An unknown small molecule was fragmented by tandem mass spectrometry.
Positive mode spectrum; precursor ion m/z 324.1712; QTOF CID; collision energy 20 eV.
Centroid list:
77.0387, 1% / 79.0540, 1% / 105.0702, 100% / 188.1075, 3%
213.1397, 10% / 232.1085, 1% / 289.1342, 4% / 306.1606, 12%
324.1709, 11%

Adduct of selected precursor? [M+H]+
List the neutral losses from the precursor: H2O (water) to 306.1606
Identify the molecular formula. C19H21N3O2
Identify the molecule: (2R)-N-(2-{[(2-methylphenyl)methyl]amino}phenyl)-5-oxopyrrolidine-2-carboxamide
Molecular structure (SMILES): Cc1ccccc1CNc1ccccc1NC(=O)C1CCC(=O)N1
